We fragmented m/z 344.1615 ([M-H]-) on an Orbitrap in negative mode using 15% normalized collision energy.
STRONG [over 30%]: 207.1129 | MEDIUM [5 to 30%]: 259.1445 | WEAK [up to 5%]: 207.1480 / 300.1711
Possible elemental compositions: C18H23N3O4 (-0.2 ppm), C15H27ClF3NO2 (+1.5 ppm), C14H30F2NO2PS (-4.4 ppm), C15H30ClF2NOS (-4.9 ppm); 25 CHNOPSFCl formulas within 5 ppm. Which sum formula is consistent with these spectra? C18H23N3O4. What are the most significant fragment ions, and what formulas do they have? 259.1445 C15H19N2O2-; 207.1129 C11H15N2O2-. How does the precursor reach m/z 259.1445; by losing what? C3H3NO2. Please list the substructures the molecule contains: carboxylic acid, amide, aniline nitrogen, benzene ring. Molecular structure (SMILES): CC1(C)CC(NC(=O)C2CC(C(=O)O)=NN2c2ccccc2)CCO1.
